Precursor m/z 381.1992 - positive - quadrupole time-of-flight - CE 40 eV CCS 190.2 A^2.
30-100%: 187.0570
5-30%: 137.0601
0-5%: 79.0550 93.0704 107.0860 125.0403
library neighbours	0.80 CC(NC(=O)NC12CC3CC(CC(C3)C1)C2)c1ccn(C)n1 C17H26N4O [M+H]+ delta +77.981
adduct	[M+H]+
neutral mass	380.1911
candidate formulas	C22H30ClFO2 (+0.2 ppm), C20H26F2N2O3 (+2.0 ppm), C14H28F4N2O5 (-4.0 ppm), C15H27ClF2N6O (+4.3 ppm), C13H23F3N8O2 (+6.1 ppm); 63 CHNOPSFCl formulas within 10 ppm
formula	C20H26F2N2O3
fragments	187.0570 C9H9F2O2+, 137.0601 C8H9O2+, 125.0403 C7H6FO+
smiles	COc1ccc(CNC(=O)N2CC3(CC=CC3)C2C(C)C)cc1OC(F)F
